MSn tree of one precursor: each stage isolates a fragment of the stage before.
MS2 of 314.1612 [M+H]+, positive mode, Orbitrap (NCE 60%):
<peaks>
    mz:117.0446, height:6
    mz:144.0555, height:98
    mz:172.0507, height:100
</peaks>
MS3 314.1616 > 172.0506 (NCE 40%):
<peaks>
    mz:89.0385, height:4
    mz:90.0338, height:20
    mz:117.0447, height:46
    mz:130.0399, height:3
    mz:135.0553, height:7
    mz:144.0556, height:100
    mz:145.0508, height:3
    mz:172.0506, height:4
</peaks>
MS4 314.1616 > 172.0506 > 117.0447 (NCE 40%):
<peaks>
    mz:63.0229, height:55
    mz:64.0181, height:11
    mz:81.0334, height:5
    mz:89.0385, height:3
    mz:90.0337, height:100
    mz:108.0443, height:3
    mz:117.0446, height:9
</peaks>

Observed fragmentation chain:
C16H20N5O2+ -(C7H14N2O)-> C9H6N3O+ -(C2HNO)-> C7H5N2+
Formula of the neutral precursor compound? C16H19N5O2
What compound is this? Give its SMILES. CNC(=O)C1CCCCN1C(=O)c1cccc(-c2ncn[nH]2)c1
